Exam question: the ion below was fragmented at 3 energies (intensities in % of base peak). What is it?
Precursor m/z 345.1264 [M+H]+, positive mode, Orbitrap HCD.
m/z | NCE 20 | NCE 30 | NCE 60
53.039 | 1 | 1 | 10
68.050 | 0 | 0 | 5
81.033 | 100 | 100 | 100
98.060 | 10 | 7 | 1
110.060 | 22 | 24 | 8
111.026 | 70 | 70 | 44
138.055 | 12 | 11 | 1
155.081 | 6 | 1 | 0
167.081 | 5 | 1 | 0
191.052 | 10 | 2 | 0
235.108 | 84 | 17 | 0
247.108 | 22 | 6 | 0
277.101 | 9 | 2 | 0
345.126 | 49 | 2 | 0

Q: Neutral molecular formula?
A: C18H20N2O3S
Q: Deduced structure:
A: o1ccc(CN(CCc2cccs2)C(=O)Cc2c(C)noc2C)c1
